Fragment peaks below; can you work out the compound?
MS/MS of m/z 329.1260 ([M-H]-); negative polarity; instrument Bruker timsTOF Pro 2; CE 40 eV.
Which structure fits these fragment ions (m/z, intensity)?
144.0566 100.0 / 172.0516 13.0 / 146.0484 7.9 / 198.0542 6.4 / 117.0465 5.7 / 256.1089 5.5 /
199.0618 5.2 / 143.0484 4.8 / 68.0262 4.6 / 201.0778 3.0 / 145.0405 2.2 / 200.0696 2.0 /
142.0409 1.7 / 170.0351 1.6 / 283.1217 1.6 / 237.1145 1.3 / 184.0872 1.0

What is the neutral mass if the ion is [M-H]-? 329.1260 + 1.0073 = 330.1333 Da.
55 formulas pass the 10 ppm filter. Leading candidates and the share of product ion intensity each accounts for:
C16H18N4O4 +1.4 ppm, 100%
C14H23N2O5P -3.6 ppm, 100%
C14H15FN8O -6.1 ppm, 100%
C16H18F4N2O -6.8 ppm, 100%
Tied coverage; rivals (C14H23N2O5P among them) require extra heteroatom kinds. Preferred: C16H18N4O4, +1.4 ppm, RDBE 10.
The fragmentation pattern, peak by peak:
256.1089 C14H14N3O2-, loss of C2H3NO2
199.0618 C10H7N4O-, loss of C6H10O3
198.0542 C12H8NO2-, loss of C4H9N3O2
172.0516 C9H6N3O-, loss of C7H11NO3
144.0566 C8H6N3-, loss of C8H11NO4
What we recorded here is 2-[N-(oxan-4-yl)-1-[4-(1H-1,2,4-triazol-1-yl)phenyl]formamido]acetic acid, with formula C16H18N4O4 and SMILES n1cnn(-c2ccc(C(=O)N(CC(=O)O)C3CCOCC3)cc2)c1.
